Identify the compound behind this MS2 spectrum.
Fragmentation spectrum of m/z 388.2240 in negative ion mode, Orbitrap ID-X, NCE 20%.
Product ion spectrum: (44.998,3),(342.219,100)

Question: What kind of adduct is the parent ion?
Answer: [M+HCOO]-
Question: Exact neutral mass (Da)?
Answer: 343.2260
Question: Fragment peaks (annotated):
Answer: 342.219 C20H28N3O2-
Question: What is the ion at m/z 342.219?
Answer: C20H28N3O2-
Question: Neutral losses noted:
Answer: CH2O2 (formic acid from the adduct) to 342.219
Question: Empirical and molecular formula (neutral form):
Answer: C20H29N3O2
Question: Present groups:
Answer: amide, pyrazole
Question: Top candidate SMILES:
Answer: CN(CC12CC3CC(CC(C3)C1)C2)C(=O)c1cn[nH]c1C1CCOC1
